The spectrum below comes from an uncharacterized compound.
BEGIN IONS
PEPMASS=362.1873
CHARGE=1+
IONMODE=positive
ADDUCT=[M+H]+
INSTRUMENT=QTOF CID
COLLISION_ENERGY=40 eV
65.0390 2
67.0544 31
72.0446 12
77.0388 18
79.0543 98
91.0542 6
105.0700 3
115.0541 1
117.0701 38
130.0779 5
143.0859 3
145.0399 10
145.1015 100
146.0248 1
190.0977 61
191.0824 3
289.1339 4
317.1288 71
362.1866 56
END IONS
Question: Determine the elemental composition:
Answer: C22H23N3O2
Question: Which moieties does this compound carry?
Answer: amide; benzene ring
Question: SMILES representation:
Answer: CN(C)C(=O)c1cccc(-c2noc(C3C4C5CC6C7C5CC4C7C63)n2)c1
